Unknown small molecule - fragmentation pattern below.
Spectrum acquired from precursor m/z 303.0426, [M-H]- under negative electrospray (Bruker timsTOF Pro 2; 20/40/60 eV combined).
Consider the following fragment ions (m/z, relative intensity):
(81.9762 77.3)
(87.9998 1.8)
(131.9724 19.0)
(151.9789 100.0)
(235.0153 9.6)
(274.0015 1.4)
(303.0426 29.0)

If [M-H]- is correct, the neutral compound is 303.0426 + 1.0073 = 304.0499 Da.
72 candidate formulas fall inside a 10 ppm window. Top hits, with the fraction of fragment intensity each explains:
C12H11F3N2O2S +1.8 ppm, 100%
C9H12F4N2O3S -2.0 ppm, 100%
C8H13N6O3PS -2.9 ppm, 100%
C10H22ClO2PS2 +3.8 ppm, 100%
C7H12ClF3N6S +4.6 ppm, 100%
Both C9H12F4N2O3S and C12H11F3N2O2S rationalize the MS/MS pattern to the same extent, and the correct formula is C12H11F3N2O2S (+1.8 ppm, RDBE 7).
Explained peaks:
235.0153 C8H6F3N2OS-, loss of C4H4O
151.9789 C4HF3NS-, loss of C8H9NO2
131.9724 C4F2NS-, loss of C8H10FNO2
81.9762 C3NS-, loss of C9H10F3NO2
Solution: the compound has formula C12H11F3N2O2S and SMILES C(CC)(NC(=O)c1ccco1)c1nc(C(F)(F)F)cs1.
